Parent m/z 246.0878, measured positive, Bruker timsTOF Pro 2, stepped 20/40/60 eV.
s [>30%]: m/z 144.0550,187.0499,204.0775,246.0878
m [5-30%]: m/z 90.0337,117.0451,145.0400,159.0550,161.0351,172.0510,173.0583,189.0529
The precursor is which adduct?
[M+H]+
Calculate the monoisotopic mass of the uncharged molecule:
245.0800
Precursor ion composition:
C12H12N3O3+
Which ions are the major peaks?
204.0775 C10H10N3O2+; 187.0499 C10H7N2O2+; 172.0510 C9H6N3O+
How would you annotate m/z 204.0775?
C10H10N3O2+
Which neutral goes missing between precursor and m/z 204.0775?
C2H2O
Formula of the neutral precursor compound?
C12H11N3O3
DBE:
9
Which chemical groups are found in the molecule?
methoxy, nitrile, benzene ring
What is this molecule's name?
3-methoxy-4-[(5-methyl-1,2,4-oxadiazol-3-yl)methoxy]benzonitrile
Tentative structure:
COc1cc(C#N)ccc1OCc1noc(C)n1
